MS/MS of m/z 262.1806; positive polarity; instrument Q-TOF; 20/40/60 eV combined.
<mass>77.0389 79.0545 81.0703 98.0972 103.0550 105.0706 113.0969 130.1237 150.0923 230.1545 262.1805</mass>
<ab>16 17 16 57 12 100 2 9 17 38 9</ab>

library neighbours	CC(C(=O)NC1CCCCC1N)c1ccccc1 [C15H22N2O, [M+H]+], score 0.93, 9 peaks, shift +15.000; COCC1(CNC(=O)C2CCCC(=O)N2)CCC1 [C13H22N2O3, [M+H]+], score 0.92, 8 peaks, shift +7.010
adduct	[M+H]+
candidate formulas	C9H23N7S (-0.9 ppm), C16H23NO2 (+1.7 ppm), C13H24FNO3 (-2.7 ppm), C11H24ClN5 (+5.0 ppm); 5 CHNOPSFCl formulas within 10 ppm
formula	C16H23NO2
diagnostic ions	77.0389 = phenyl
smiles	COC1CCCCC1NC(=O)C(C)c1ccccc1
name	N-(2-methoxycyclohexyl)-2-phenylpropanamide
